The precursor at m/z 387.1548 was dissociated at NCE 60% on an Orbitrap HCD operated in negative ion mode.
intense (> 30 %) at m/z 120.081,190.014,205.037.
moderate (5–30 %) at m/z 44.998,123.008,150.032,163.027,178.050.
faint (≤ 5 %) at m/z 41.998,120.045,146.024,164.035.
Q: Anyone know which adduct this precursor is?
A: [M+HCOO]-
Q: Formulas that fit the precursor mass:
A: C12H19FN8O3 (+0.5 ppm), C18H25F2O2P (+1.7 ppm), C19H22N2O4 (-4.0 ppm); 29 CHNOPSFCl formulas within 5 ppm
Q: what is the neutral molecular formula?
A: C19H22N2O4
Q: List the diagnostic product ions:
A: 41.998 = cyanate
Q: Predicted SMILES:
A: COc1ccc(C(=O)NCC(=O)Nc2cc(C)cc(C)c2)cc1OC
